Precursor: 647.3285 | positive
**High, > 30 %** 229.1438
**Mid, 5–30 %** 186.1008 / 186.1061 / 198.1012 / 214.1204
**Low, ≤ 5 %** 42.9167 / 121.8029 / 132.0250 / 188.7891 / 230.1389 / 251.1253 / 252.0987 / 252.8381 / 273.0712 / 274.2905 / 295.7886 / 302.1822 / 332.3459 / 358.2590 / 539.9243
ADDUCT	[2M+Na]+
NEUTRAL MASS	312.1699
FORMULA	C16H20N6O
RDBE	10
SMILES	Cc1cc(C)c(C#N)c(N2CCN(C)C(c3nc(C)no3)C2)n1
INSTRUMENT	Bruker timsTOF Pro 2
COLLISION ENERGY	60 eV
CCS	259.1
